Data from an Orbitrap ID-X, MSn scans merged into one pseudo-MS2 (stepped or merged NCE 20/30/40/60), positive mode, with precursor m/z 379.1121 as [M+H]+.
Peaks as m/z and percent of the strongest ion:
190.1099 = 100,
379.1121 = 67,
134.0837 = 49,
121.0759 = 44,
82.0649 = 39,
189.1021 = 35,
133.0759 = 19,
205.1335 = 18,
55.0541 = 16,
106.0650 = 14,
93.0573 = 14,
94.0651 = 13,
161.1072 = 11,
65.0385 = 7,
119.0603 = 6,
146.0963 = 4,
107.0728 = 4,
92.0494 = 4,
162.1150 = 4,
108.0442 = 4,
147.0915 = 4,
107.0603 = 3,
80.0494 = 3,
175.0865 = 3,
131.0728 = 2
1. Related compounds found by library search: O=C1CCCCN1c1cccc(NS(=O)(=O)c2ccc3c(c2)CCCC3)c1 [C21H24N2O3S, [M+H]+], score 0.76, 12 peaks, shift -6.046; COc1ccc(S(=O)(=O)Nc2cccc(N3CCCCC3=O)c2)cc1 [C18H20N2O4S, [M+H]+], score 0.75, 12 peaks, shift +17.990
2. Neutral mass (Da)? 378.1050
3. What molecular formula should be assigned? C18H19FN2O4S
4. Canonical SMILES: COc1ccc(F)cc1S(=O)(=O)Nc1ccc(N2CCCCC2=O)cc1
